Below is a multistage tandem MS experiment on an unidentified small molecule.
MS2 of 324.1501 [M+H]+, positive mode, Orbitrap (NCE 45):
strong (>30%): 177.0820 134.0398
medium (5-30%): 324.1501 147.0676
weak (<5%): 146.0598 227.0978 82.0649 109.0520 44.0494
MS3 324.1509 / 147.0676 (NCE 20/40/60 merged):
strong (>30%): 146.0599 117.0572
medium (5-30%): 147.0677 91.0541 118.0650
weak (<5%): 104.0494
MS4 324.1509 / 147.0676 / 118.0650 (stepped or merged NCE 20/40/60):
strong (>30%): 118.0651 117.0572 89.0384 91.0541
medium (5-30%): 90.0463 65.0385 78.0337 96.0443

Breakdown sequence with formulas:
C19H19FN3O+, minus C10H10FN2 gives C9H9NO+, minus CHO gives C8H8N+
State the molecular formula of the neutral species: C19H18FN3O. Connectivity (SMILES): N#Cc1ccc(CN2CC3CC(C2)c2cccc(=O)n2C3)c(F)c1.
